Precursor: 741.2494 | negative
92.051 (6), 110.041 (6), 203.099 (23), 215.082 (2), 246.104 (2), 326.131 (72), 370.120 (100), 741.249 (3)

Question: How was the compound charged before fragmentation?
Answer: [2M-H]-
Question: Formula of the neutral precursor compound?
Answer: C19H18FN3O4
Question: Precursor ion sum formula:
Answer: C38H35F2N6O8-
Question: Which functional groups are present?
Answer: carboxylic acid, amide, benzene ring, furan, pyrazole, aryl fluoride
Question: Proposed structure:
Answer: CC(C)c1c(C(=O)NCc2ccc(C(=O)O)o2)cnn1-c1ccc(F)cc1
Question: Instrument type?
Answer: Bruker timsTOF Pro 2
Question: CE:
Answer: 20/40/60 eV combined
Question: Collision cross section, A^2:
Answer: 259.9
